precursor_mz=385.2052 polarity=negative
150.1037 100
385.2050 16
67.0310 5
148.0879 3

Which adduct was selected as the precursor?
[M-H]-
Formula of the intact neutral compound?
C21H27FN4O2
Which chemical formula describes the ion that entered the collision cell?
C21H26FN4O2-
The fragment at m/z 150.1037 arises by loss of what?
C13H14FNO2
RDBE:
10
Elucidated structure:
O=C(NCC1(c2ccc(F)cc2)CCOCC1)N1CCCCC1c1cc[nH]n1
Which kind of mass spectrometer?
Bruker timsTOF Pro 2
CE:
20/40/60 eV combined
CCS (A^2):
187.9
